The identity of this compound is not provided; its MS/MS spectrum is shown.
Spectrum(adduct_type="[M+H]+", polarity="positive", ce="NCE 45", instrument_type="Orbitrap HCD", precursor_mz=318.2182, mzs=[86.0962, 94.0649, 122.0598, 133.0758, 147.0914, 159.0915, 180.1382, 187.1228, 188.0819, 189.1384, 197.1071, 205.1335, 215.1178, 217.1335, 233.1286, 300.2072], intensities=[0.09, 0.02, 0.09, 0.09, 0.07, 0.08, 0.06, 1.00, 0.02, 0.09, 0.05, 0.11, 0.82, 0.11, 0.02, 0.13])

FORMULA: C18H27N3O2
SMILES: CC(O)c1cccc(N2CCC(C(=O)N3CCCCC3)CC2)n1
